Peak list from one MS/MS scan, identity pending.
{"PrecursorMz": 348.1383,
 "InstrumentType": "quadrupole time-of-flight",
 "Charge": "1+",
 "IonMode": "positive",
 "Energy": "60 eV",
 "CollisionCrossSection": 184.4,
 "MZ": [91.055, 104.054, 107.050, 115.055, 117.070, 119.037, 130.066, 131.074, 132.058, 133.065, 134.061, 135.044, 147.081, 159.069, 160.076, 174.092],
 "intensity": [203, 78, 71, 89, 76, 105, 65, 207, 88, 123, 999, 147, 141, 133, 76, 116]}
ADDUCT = [M+H]+
FORMULA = C17H21N3O3S
SMILES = C1CSCCN1C(=O)NCCc1coc(-c2ccc(OC)cc2)n1
